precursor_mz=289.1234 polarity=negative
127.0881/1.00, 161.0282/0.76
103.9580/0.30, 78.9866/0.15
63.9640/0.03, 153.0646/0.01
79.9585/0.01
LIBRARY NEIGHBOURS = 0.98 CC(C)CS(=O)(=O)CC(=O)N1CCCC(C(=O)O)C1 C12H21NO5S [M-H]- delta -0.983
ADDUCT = [M-H]-
NEUTRAL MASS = 290.1300
FORMULA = C12H22N2O4S
FRAGMENTS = 161.0282 C6H9O3S-; 127.0881 C6H11N2O-; 103.9580 C2O3S-; 78.9866 CH3O2S-
SMILES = CC(C)CS(=O)(=O)CC(=O)N1CCCC(C(N)=O)C1
NAME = 1-[2-(2-methylpropanesulfonyl)acetyl]piperidine-3-carboxamide
INSTRUMENT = Bruker timsTOF Pro 2
COLLISION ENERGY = 40 eV
CCS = 168.6
